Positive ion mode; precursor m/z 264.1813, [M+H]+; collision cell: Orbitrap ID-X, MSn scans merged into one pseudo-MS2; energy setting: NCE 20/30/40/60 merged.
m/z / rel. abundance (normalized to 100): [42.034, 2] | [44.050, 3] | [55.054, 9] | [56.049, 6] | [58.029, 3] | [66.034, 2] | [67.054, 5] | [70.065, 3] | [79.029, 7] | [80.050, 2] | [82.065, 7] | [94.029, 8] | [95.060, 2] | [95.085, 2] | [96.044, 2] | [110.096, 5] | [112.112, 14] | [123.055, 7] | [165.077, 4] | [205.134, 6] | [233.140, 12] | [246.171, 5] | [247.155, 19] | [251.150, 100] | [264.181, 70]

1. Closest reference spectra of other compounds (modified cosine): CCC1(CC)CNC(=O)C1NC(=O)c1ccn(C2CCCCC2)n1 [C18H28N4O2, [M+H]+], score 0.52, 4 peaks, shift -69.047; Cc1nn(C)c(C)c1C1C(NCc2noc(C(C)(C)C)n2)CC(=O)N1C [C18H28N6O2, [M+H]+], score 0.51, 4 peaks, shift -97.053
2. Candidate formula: C13H21N5O
3. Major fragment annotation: 247.155 C13H19N4O+; 233.140 C12H17N4O+; 112.112 C7H14N+; 79.029 C4H3N2+; 55.054 C4H7+
4. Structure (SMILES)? CNC(=O)c1ccc(N2CCC(CCN)CC2)nn1
